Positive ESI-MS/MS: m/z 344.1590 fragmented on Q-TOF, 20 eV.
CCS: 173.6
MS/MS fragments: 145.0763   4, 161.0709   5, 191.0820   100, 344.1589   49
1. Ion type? [M+H]+
2. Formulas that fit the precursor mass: C11H26N3O7P (+2.6 ppm), C16H20F3N3O2 (+2.8 ppm), C18H21N3O4 (-4.3 ppm), C13H24F3N3O2S (-7.0 ppm), C15H22FN3O5 (-7.7 ppm); 52 CHNOPSFCl formulas within 10 ppm
3. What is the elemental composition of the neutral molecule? C16H20F3N3O2
4. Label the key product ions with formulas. 191.0820 C10H11N2O2+, 161.0709 C9H9N2O+, 145.0763 C9H9N2+
5. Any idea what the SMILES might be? O=C(c1cccnc1N1CCOCC1)N1CCCC(C(F)(F)F)C1
